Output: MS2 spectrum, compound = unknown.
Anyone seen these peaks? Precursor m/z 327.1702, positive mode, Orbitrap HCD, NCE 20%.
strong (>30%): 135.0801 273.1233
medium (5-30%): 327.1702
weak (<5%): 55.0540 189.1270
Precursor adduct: [M+H]+. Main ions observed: 273.1233 C15H17N2O3+, 135.0801 C9H11O+, 55.0540 C4H7+. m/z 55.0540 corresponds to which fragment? C4H7+. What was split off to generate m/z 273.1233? C4H6. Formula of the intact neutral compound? C19H22N2O3. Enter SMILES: n1ccc(C(=O)NCCc2ccccc2OC)cc1OCC1CC1.
